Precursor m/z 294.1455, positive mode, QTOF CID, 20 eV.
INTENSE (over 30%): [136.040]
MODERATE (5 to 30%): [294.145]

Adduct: [M+H]+
Neutral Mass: 293.1376
Formula: C14H19N3O4
Rdbe: 7
Groups: amide, methoxy, carbamate, pyridine, piperazine
Smiles: CCOC(=O)N1CCN(C(=O)c2ccc(OC)nc2)CC1
